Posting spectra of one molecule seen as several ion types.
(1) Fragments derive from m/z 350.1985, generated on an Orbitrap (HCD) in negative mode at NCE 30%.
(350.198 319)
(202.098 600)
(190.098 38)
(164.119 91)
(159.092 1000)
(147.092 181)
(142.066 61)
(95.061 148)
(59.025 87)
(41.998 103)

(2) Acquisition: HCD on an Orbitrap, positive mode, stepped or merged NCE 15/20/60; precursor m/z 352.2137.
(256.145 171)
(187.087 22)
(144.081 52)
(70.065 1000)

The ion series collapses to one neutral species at 351.2058 from 350.1985 as [M-H]-, 351.2064 from 352.2137 as [M+H]+.
FORMULA	C20H25N5O
FRAGMENTS	from the [M+H]+ precursor, 256.145 C15H18N3O+, 144.081 C10H10N+, 70.065 C4H8N+
SMILES	Cc1n[nH]c(C)c1C1CCCN1C(=O)NCCc1c[nH]c2ccccc12
